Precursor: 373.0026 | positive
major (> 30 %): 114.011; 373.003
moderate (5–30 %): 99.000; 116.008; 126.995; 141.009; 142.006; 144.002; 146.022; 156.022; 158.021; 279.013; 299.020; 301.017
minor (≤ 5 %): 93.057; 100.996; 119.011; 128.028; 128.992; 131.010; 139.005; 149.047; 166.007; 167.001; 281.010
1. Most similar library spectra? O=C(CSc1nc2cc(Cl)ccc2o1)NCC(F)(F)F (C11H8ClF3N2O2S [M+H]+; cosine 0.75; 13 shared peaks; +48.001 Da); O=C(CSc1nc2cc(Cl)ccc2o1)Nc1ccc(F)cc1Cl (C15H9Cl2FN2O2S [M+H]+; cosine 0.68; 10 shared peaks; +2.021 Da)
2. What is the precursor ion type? [M+H]+
3. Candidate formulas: C15H8ClF3N2O2S (+1.6 ppm), C8H10F5N2O5PS (-4.0 ppm), C15H11ClF2N2OS2 (-4.3 ppm), C14H14ClN2O2PS2 (+8.2 ppm); 187 CHNOPSFCl formulas within 10 ppm
4. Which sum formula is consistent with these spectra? C15H8ClF3N2O2S
5. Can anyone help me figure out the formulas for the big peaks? 158.021 C7H3F3N+; 146.022 C6H3F3N+
6. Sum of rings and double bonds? 11
7. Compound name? 2-[(5-chloro-1,3-benzoxazol-2-yl)sulfanyl]-N-(2,3,4-trifluorophenyl)acetamide
8. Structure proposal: O=C(CSc1nc2cc(Cl)ccc2o1)Nc1ccc(F)c(F)c1F
9. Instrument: Bruker timsTOF Pro 2
10. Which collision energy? stepped 20/40/60 eV
11. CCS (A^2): 176.8
